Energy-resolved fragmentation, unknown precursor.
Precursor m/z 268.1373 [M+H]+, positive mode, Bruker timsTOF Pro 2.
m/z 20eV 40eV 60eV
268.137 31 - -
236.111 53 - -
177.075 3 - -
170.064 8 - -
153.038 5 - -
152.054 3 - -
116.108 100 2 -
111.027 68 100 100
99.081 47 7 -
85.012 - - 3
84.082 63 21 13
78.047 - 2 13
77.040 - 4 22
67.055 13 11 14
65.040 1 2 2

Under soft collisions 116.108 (C6H14NO+) leads; under hard collisions 111.027 (C6H7S+) leads.
fragments: 236.111 C13H18NOS+; 116.108 C6H14NO+; 111.027 C6H7S+; 99.081 C6H11O+; 84.082 C5H10N+; 67.055 C5H7+
formula: C14H21NO2S
name: N-[1-(methoxymethyl)cyclobutyl]-3-(5-methylthiophen-2-yl)propanamide
smiles: C(Cc1ccc(C)s1)C(=O)NC1(COC)CCC1
